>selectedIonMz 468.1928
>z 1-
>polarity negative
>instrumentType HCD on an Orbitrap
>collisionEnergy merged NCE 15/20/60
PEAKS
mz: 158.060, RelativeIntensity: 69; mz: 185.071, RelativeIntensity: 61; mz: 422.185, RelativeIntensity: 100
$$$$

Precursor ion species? [M+HCOO]-. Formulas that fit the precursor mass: C27H25N3O2 (-0.2 ppm), C20H35Cl2NO4 (+0.7 ppm), C17H23F2N9O2 (+0.8 ppm), C14H27ClF5N7 (+2.2 ppm); 58 CHNOPSFCl formulas within 5 ppm. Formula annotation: C27H25N3O2. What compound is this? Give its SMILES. CN1C(=O)c2ccccc2C(C(=O)NCCc2c[nH]c3ccccc23)C1c1ccccc1.
